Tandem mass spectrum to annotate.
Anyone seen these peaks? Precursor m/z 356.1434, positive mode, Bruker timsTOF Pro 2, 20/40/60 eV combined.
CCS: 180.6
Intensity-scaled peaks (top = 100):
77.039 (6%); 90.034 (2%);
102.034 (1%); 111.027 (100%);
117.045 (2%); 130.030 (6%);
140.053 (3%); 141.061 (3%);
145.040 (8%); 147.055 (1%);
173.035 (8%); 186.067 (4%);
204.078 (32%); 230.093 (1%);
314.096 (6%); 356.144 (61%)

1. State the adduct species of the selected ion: [M+H]+
2. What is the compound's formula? C19H21N3O2S
3. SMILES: CC(c1cccs1)N(C)C(=O)c1nn(C(C)C)c(=O)c2ccccc12
